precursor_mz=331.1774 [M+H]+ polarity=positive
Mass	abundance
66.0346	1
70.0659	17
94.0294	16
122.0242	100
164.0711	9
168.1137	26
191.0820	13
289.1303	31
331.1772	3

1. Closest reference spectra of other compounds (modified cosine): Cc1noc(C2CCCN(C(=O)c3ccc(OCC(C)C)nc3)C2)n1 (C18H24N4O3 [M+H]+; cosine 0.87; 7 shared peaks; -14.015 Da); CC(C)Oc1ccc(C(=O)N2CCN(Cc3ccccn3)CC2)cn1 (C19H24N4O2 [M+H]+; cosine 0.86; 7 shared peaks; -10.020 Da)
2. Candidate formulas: C11H28Cl2N6O (-0.1 ppm), C17H22N4O3 (+2.8 ppm), C17H22F4N2 (-5.4 ppm), C14H26N4O3S (-7.4 ppm); 37 CHNOPSFCl formulas within 10 ppm
3. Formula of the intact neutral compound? C17H22N4O3
4. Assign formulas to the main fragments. 289.1303 C14H17N4O3+, 168.1137 C8H14N3O+, 122.0242 C6H4NO2+, 94.0294 C5H4NO+, 70.0659 C4H8N+
5. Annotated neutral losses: C3H6 (propene) to 289.1303
6. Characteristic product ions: 70.0659 = pyrrolinium (proline/pyrrolidine immonium)
7. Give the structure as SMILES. CCc1nc(C2CCCN2C(=O)c2ccc(OC(C)C)nc2)no1
8. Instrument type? Bruker timsTOF Pro 2
9. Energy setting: 20/40/60 eV combined
10. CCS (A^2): 183.9
